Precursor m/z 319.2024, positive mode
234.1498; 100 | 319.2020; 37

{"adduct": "[M+H]+", "formula": "C18H26N2O3", "fragments": "234.1498 C14H20NO2+", "smiles": "CCOc1ccc(OCCN2CCCC2C(=O)NC2CC2)cc1", "instrument": "Bruker timsTOF Pro 2", "collision_energy": "20 eV", "ccs": "182.3"}
